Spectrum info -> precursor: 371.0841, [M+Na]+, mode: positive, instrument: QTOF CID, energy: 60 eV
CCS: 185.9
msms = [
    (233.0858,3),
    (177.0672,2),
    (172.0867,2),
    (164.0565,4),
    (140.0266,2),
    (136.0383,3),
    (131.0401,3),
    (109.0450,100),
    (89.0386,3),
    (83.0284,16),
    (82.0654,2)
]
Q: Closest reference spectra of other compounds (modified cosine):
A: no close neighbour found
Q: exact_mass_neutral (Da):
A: 348.0944
Q: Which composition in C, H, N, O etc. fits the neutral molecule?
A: C17H17FN2O3S
Q: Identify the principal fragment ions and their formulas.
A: 109.0450 C7H6F+
Q: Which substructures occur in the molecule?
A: lactam; sulfonamide; benzene ring; aryl fluoride
Q: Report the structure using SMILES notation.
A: C(CN1C(=O)Cc2ccccc21)NS(=O)(=O)Cc1ccc(F)cc1
